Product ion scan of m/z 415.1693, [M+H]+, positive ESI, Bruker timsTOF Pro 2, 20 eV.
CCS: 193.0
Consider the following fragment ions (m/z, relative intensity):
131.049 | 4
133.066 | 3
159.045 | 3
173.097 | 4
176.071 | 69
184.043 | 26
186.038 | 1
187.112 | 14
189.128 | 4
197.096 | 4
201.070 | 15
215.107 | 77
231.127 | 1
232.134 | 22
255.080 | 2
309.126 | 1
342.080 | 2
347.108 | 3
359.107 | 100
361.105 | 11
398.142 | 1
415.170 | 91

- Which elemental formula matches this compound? C22H26N2O4S
- SMILES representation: CC(NC(=O)C1CC12CC(C)(C)Oc1ccccc12)c1cccc(S(N)(=O)=O)c1
